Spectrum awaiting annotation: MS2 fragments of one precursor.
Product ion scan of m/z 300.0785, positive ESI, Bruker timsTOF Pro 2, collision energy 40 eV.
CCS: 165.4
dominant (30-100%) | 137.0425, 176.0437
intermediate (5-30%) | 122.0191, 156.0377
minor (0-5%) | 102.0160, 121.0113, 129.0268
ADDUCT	[M+H]+
NEUTRAL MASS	299.0704
PRECURSOR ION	C13H13F3N3S+
FRAGMENTS	176.0437 C6H5F3N3+; 156.0377 C6H4F2N3+; 137.0425 C8H9S+; 129.0268 C5H3F2N2+; 121.0113 C7H5S+
FORMULA	C13H12F3N3S
RDBE	8
GROUPS	aniline nitrogen, thioether, benzene ring, pyrimidine, trifluoromethyl
SMILES	CSc1ccc(CNc2nccc(C(F)(F)F)n2)cc1
